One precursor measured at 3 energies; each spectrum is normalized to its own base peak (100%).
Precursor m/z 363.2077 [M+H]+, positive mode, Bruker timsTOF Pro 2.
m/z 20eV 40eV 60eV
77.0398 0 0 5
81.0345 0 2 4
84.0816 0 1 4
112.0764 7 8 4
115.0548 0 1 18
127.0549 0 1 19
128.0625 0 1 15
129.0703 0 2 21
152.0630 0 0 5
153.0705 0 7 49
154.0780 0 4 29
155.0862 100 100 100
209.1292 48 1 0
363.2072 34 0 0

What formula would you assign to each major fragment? 209.1292 C11H17N2O2+; 155.0862 C12H11+; 154.0780 C12H10+; 153.0705 C12H9+; 129.0703 C10H9+; 128.0625 C10H8+; 127.0549 C10H7+. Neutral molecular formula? C23H26N2O2. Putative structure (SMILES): CC(c1cccc2ccccc12)N1CCC(C(=O)NCc2ccco2)CC1.
